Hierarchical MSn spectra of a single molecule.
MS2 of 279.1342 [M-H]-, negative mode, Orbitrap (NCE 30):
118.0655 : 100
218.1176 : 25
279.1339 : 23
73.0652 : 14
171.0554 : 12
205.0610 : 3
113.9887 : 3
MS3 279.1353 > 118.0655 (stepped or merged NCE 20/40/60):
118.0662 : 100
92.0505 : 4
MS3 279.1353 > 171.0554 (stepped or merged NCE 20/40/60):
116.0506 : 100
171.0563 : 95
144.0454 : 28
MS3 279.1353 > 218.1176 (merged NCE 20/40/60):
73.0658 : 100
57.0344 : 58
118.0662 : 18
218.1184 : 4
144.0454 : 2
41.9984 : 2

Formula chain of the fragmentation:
C14H19N2O4- -(C6H11NO4)-> C8H8N-
C14H19N2O4- -(C4H12O3)-> C10H7N2O-
C14H19N2O4- -(CH3NO2)-> C13H16NO2-
Formula	C14H20N2O4
Smiles	CC(C)(C)OC(=O)Nc1ccc(C(N)CC(=O)O)cc1
